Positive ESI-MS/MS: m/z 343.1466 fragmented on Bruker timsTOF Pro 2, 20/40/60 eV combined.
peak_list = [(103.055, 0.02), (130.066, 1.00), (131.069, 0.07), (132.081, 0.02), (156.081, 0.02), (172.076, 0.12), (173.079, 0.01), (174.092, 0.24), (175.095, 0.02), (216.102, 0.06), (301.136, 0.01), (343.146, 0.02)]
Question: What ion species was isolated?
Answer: [M+H]+
Question: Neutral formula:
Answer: C19H19FN2O3
Question: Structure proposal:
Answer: CC(=O)N1CC(CCC(=O)Nc2cccc(O)c2F)c2ccccc21
